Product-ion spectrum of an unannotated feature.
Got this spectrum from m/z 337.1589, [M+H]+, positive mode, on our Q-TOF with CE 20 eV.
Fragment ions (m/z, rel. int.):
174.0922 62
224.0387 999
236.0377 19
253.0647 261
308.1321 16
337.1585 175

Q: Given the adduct [M+H]+, what is the neutral mass? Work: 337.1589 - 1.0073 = 336.1516 Da.
Elemental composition C17H24N2O3S (+2.6 ppm, RDBE 7), picked from 50 formulas within 10 ppm.
Main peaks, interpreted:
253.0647 C11H13N2O3S+, loss of C6H12
224.0387 C10H10NO3S+, loss of C7H15N
174.0922 C11H12NO+, loss of C6H13NO2S
Putative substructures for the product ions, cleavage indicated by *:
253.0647 *CN(*)C(=O)c1cc2c(c(S(N)(=O)=O)c1)CCC2
224.0387 *C(=O)c1cc2c(c(S(N)(=O)=O)c1)CCC2
Structure: C1CCc2c1cc(C(=O)N1CC(C)(C)C1(C)C)cc2S(N)(=O)=O (C17H24N2O3S).
